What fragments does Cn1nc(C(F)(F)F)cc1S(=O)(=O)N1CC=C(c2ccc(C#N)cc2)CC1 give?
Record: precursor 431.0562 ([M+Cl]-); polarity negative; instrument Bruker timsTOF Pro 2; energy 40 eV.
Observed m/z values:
#1 68.9966: 10% [CF3-]
#2 79.0306: 8% [C4H3N2-]
#3 129.0282: 4%
#4 149.0333: 100% [C5H4F3N2-]
#5 212.9874: 4%
#6 212.9956: 30%
#7 213.9854: 3%
CCS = 270.5
